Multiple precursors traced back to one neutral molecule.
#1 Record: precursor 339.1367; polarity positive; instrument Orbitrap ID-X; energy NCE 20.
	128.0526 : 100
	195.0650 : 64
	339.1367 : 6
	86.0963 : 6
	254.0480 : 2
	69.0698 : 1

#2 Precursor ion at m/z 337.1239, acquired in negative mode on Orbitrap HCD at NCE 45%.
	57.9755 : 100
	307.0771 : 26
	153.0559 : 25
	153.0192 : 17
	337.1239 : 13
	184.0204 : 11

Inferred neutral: 338.1294 from 339.1367 as [M+H]+; 338.1312 from 337.1239 as [M-H]-
FORMULA: C16H22N2O4S
FRAGMENTS: from the [M+H]+ precursor, 195.0650 C10H11O4+; 128.0526 C6H10NS+; 86.0963 C5H12N+
SMILES: COc1cc(C(=O)NC(=S)N2CCCCC2)cc(OC)c1OC
NAME: 3,4,5-trimethoxy-N-(1-piperidinylcarbothioyl)benzamide
